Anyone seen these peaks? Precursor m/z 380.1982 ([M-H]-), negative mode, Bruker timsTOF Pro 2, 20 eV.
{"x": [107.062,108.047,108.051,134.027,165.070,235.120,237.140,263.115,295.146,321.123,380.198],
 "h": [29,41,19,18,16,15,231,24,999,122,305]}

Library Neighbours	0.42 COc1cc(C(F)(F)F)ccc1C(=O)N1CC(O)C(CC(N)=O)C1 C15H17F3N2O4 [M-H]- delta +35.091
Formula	C22H27N3O3
Precursor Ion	C22H26N3O3-
Fragments	321.123 C19H17N2O3-; 295.146 C18H19N2O2-; 237.140 C16H17N2-
Rdbe	11
Groups	amide, urea, benzene ring
Smiles	CCCNC(=O)Nc1cccc(OCC(=O)NC2CCCc3ccccc32)c1
